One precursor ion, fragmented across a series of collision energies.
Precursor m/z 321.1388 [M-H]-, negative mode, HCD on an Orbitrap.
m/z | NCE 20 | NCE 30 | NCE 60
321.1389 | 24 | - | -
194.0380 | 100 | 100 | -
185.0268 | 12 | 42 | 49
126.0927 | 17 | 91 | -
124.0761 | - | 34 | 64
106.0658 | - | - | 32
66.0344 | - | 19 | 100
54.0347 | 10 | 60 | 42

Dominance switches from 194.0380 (C10H9ClNO-) to 66.0344 (C4H4N-) across the collision energy range.
Which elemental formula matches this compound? C17H23ClN2O2. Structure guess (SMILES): CCC(NC(=O)N1C2CCC1C(CO)C2)c1ccc(Cl)cc1.
